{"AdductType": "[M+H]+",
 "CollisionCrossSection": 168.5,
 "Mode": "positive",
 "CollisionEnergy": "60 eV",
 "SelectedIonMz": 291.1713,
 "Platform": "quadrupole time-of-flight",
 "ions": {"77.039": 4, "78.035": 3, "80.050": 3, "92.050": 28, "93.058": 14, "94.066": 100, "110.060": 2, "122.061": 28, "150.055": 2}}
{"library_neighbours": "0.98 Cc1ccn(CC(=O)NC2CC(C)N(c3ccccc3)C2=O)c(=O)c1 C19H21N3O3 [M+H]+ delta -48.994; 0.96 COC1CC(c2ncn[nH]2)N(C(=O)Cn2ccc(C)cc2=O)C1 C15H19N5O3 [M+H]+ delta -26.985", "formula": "C16H22N2O3", "fragments": "122.061 C7H8NO+, 94.066 C6H8N+, 92.050 C6H6N+", "name": "4-methyl-1-(2-{7-oxa-2-azaspiro[4.5]decan-2-yl}-2-oxoethyl)-1,2-dihydropyridin-2-one", "smiles": "Cc1ccn(CC(=O)N2CCC3(CCCOC3)C2)c(=O)c1"}
